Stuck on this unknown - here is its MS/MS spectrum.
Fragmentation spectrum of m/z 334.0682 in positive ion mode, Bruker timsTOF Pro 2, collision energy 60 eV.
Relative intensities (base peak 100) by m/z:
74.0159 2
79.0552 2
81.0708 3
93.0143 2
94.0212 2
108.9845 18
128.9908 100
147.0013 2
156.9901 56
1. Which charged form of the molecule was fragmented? [M+H]+
2. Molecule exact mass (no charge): 333.0602
3. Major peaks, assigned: 128.9908 C6H3ClF+
4. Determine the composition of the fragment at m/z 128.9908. C6H3ClF+
5. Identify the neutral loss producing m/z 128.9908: C8H15NO3S
6. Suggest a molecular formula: C14H17ClFNO3S
7. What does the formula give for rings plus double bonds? 6
8. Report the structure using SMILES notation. CS(=O)(=O)C1CCCCC1NC(=O)c1ccc(Cl)c(F)c1
